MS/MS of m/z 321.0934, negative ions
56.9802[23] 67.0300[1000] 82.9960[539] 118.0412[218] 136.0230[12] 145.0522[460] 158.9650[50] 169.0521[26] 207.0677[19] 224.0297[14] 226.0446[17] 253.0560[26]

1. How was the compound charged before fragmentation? [M-H]-
2. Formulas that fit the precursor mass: C20H15FO3 (+0.5 ppm), C16H14N6S (+1.9 ppm), C10H21F3N2O2S2 (+3.2 ppm); 33 CHNOPSFCl formulas within 5 ppm
3. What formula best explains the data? C16H14N6S
4. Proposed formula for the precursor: C16H13N6S-
5. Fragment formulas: 145.0522 C7H5N4-, 82.9960 C4H3S-, 67.0300 C3H3N2-
6. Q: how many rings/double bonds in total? 13
7. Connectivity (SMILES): c1cnc2ncnc(NCC(c3ccsc3)n3cccn3)c2c1
8. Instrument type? Orbitrap ID-X
9. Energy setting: 60% (normalized)
